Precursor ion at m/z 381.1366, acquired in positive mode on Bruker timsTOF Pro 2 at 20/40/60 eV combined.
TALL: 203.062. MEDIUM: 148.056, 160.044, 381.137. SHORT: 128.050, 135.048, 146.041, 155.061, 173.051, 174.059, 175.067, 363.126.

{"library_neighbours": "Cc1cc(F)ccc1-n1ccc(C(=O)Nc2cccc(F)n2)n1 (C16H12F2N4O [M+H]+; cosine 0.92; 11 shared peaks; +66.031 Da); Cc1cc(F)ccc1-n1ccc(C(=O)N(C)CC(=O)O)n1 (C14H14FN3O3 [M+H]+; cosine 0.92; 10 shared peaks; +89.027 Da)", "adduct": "[M+H]+", "neutral_mass": "380.1285", "formula": "C20H17FN4O3", "precursor_ion": "C20H18FN4O3+", "smiles": "Cc1cc(F)ccc1-n1ccc(C(=O)Nc2ccc3c(c2)NC(=O)C(C)O3)n1"}
